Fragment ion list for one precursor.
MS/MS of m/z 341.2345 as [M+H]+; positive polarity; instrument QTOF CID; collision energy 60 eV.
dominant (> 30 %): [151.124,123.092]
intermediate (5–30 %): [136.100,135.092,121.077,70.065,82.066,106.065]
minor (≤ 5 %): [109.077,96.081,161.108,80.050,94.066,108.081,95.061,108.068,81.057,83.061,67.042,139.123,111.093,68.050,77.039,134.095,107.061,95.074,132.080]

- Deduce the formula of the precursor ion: C20H29N4O+
- Which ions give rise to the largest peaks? 151.124 C9H15N2+, 136.100 C8H12N2+, 123.092 C7H11N2+
- Give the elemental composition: C20H28N4O
- Unsaturation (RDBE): 9
- Substructures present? amide, aniline nitrogen, benzene ring, pyrazole
- In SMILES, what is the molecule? CCc1nn(C)c(CC)c1CNc1ccc2c(c1)CCCN2C(C)=O
- Which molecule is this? 1-(6-{[(3,5-diethyl-1-methyl-1H-pyrazol-4-yl)methyl]amino}-1,2,3,4-tetrahydroquinolin-1-yl)ethan-1-one
